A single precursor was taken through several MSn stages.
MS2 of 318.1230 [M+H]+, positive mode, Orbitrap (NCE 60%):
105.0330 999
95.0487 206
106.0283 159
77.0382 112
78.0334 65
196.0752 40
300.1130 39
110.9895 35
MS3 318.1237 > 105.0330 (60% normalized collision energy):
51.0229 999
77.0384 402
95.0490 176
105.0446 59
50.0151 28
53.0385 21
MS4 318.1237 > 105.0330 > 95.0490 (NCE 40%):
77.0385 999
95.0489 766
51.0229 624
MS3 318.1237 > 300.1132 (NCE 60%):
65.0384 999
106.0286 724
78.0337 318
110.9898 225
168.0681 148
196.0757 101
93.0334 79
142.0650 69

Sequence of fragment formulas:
C19H16N3O2+ -(C12H11N3O)-> C7H5O+
C19H16N3O2+ -(H2O)-> C19H14N3O+
FORMULA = C19H15N3O2
SMILES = O=C(Nc1ccc(NC(=O)c2cccnc2)cc1)c1ccccc1
NAME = N-[4-(benzoylamino)phenyl]nicotinamide
